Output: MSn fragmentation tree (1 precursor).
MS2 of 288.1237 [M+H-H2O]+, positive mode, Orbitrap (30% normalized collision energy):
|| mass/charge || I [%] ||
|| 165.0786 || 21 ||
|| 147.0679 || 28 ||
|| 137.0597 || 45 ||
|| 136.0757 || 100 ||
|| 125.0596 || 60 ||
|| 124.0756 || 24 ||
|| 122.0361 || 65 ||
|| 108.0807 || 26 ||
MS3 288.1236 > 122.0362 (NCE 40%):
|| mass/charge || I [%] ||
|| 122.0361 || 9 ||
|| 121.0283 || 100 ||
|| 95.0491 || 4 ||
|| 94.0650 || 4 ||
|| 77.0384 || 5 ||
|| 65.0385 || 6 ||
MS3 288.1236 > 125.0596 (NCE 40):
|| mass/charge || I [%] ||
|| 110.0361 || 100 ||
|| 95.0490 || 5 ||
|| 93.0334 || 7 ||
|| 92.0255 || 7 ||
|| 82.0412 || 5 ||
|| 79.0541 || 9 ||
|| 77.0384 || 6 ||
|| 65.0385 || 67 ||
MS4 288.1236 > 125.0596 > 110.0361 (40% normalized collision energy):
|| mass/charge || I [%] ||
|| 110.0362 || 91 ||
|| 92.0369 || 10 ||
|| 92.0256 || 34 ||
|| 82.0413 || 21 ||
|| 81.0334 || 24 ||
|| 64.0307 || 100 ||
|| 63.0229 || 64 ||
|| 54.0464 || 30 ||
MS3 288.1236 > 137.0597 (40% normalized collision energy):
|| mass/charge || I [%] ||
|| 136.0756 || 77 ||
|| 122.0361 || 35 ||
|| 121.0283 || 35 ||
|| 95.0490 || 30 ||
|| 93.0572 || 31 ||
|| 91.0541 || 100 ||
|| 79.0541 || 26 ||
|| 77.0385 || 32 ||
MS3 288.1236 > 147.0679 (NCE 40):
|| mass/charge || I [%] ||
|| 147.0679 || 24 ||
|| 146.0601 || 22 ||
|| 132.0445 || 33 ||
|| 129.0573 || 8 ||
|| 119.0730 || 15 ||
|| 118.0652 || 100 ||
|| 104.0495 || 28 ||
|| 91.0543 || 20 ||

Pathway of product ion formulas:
C16H18NO4+ -(C9H12NO2)-> C7H6O2+
C16H18NO4+ -(C9H9NO2)-> C7H9O2+ -(CH3)-> C6H6O2+
C16H18NO4+ -(C8H9NO2)-> C8H9O2+
C16H18NO4+ -(C7H9O3)-> C9H9NO+
{"formula": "C16H19NO5", "smiles": "COc1ccccc1OCC(=O)NCC(C)(O)c1ccco1"}
